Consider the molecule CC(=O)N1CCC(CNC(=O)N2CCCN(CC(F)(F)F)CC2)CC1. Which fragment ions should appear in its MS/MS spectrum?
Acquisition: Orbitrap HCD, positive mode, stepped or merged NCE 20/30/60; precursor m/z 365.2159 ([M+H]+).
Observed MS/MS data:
# large (30-100%)
183.111 [C7H14F3N2+]
# medium (5-30%)
58.065 [C3H8N+] 140.068 [C5H9F3N+] 141.102 [C7H13N2O+] 155.079 [C5H10F3N2+] 181.059 [C6H8F3N2O+] 209.090 [C8H12F3N2O+] 365.216 [C16H28F3N4O2+]
# small (0-5%)
44.050 [C2H6N+] 56.049 [C3H6N+] 98.084 [C5H10N2+] 98.096 [C6H12N+] 112.037 [C3H5F3N+] 126.053 [C4H7F3N+]
